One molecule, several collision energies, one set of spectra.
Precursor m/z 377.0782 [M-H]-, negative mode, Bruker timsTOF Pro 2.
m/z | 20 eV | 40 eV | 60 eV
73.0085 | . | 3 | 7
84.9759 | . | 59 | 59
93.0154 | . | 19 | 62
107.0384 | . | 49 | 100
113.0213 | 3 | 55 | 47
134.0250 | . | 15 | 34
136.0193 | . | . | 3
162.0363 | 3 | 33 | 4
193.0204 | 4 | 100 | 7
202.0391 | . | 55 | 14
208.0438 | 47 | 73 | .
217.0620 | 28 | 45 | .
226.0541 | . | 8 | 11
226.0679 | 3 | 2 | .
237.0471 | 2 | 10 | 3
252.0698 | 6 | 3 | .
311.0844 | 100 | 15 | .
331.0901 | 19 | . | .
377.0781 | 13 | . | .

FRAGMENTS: 331.0901 C17H13F2N2O3-, 311.0844 C17H12FN2O3-, 217.0620 C11H9N2O3-, 208.0438 C10H10NO2S-, 202.0391 C10H6N2O3-, 162.0363 C9H5FNO-, 134.0250 C7H4NO2-, 113.0213 C6H3F2-
FORMULA: C18H16F2N2O3S
SMILES: COc1ccc(NC(=O)C2CSCN2C(=O)c2cc(F)ccc2F)cc1
